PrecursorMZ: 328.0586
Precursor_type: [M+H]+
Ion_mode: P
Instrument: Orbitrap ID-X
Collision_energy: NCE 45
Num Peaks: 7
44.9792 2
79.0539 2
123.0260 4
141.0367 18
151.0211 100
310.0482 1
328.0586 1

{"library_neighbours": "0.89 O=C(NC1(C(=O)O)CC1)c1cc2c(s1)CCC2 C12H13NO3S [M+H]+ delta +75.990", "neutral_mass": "327.0500", "candidate_formulas": "C9H11F2N3O8 (-0.3 ppm), C16H13N3OS2 (+4.0 ppm), C13H9ClF3N5 (+4.5 ppm); 47 CHNOPSFCl formulas within 5 ppm", "formula": "C16H13N3OS2", "fragments": "151.0211 C8H7OS+; 123.0260 C7H7S+", "groups": "amide, thioether, benzene ring, pyridine, thiazole", "smiles": "CSc1cccc(C(=O)Nc2nc(-c3ccccn3)cs2)c1"}
